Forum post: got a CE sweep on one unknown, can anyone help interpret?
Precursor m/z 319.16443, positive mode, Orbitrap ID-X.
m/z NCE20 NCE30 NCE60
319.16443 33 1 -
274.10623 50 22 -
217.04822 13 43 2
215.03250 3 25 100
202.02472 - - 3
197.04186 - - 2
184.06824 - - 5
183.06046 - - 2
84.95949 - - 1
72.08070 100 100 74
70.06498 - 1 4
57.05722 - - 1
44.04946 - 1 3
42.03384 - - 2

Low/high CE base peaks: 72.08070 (C4H10N+) / 215.03250 (C13H8FS+).
1. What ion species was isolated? [M+H]+
2. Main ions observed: 274.10623 C16H17FNS+; 217.04822 C13H10FS+; 215.03250 C13H8FS+; 72.08070 C4H10N+
3. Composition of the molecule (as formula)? C18H23FN2S
4. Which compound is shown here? N~1~-{2-[(2-fluorophenyl)sulfanyl]benzyl}-N~1~,N~2~,N~2~-trimethyl-1,2-ethanediamine
5. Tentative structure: CN(C)CCN(C)Cc1ccccc1Sc1ccccc1F
